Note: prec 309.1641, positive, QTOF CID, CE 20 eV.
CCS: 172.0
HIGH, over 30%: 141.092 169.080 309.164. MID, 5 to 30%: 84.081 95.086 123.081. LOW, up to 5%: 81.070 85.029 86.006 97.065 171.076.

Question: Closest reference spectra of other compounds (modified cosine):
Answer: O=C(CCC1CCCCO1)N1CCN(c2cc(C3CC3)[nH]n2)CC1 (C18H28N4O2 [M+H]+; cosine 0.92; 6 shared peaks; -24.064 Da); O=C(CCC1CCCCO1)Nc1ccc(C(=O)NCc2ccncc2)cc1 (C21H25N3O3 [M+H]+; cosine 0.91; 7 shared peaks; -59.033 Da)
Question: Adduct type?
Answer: [M+H]+
Question: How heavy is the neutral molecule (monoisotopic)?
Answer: 308.1558
Question: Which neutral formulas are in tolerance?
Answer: C16H24N2O2S (+3.2 ppm), C15H26ClFO3 (+4.5 ppm), C12H24N2O7 (-5.0 ppm), C8H21ClN10O (-6.5 ppm), C13H20N6O3 (-9.3 ppm); 27 CHNOPSFCl formulas within 10 ppm
Question: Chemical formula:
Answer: C16H24N2O2S
Question: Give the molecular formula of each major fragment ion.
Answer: 169.080 C8H13N2S+; 141.092 C8H13O2+; 123.081 C8H11O+; 95.086 C7H11+; 84.081 C5H10N+
Question: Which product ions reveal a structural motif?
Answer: 84.081 = tetrahydropyridinium (piperidine type)
Question: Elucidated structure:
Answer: O=C(CCC1CCCCO1)N1CCCCC1c1nccs1
